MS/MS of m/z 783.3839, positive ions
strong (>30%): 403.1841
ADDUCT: [2M+Na]+
FORMULA: C20H24N6O2
PRECURSOR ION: C40H48N12NaO4+
INSTRUMENT: Bruker timsTOF Pro 2
COLLISION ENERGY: 40 eV
CCS: 261.1
